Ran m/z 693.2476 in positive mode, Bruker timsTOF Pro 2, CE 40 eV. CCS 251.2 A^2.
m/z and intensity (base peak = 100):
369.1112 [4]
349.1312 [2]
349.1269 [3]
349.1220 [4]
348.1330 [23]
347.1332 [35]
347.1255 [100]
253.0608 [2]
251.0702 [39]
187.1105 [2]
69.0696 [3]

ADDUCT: [2M+H]+
FORMULA: C14H22N2O6S
SMILES: O=C(O)C1CN(S(=O)(=O)C2CN(C(=O)C3CCCC3)C2)CCO1
